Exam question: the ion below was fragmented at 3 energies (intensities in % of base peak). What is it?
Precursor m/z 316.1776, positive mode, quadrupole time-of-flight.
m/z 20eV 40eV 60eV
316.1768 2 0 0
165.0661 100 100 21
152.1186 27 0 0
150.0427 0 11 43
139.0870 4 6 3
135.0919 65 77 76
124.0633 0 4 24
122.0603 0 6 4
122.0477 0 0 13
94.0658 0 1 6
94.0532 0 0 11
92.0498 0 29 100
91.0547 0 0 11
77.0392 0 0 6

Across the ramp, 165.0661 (C8H9N2O2+) is the base peak at the low end and 92.0498 (C6H6N+) at the high end.
- How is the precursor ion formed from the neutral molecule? [M+H]+
- Candidate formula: C16H21N5O2
- What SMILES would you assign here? COc1ccc(C)nc1NC(=O)NCc1cc(C2CC2)n(C)n1
